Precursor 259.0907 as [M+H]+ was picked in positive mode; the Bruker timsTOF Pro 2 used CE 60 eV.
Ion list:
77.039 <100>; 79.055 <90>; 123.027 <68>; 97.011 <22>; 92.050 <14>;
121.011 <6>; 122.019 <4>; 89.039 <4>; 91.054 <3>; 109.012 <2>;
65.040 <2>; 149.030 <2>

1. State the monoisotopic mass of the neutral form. 258.0827
2. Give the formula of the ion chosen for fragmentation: C14H15N2OS+
3. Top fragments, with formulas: 123.027 C7H7S+, 122.019 C7H6S+, 121.011 C7H5S+, 97.011 C5H5S+, 92.050 C6H6N+, 77.039 C6H5+
4. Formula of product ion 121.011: C7H5S+
5. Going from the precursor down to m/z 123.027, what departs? C7H8N2O
6. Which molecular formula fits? C14H14N2OS
7. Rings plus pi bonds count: 9
8. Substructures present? amide; pyridine; thiophene
9. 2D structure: Cc1ccnc(NC(=O)c2sccc2C2CC2)c1
